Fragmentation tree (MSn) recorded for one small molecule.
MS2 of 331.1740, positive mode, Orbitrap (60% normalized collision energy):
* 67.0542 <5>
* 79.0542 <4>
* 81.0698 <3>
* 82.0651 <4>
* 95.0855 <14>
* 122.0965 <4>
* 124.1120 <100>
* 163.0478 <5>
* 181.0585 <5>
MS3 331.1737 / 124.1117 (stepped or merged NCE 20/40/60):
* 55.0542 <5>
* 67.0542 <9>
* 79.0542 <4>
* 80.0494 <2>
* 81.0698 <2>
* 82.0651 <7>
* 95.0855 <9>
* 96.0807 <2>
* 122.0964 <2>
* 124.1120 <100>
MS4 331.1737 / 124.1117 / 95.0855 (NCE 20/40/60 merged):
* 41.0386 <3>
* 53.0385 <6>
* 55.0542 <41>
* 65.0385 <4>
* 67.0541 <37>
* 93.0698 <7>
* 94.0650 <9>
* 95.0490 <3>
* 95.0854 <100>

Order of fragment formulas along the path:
C15H22F3N4O+, minus C7H8F3N3O gives C8H14N+, minus CH3N gives C7H11+
Name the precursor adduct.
[M+H]+
Molecular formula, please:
C15H21F3N4O
2D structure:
Cn1nc(CNC(=O)C23CCCCC2NCC3)cc1C(F)(F)F
